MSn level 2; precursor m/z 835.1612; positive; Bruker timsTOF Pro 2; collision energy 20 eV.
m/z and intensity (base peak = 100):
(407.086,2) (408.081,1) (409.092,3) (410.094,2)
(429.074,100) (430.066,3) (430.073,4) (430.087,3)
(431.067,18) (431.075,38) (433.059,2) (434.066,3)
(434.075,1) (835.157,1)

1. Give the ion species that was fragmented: [2M+Na]+
2. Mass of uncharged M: 406.0851
3. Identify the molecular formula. C20H20Cl2N2O3
